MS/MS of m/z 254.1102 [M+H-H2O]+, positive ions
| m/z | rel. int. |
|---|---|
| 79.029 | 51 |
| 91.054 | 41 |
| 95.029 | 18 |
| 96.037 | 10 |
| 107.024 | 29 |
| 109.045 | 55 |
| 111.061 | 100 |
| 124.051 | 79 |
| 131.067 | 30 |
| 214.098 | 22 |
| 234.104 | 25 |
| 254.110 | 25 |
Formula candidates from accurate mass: C7H21N5O2S2 (-0.7 ppm), C12H15F2N3O2 (+0.9 ppm), C17H18ClN (+2.6 ppm), C12H18FN3OS (-7.3 ppm); 18 CHNOPSFCl formulas within 10 ppm
What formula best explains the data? C12H15F2N3O2
Candidate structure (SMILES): O=C(NCC1(O)CCC(F)(F)CC1)c1cnccn1
MS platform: Bruker timsTOF Pro 2
Collision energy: stepped 20/40/60 eV
Collision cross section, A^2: 153.1
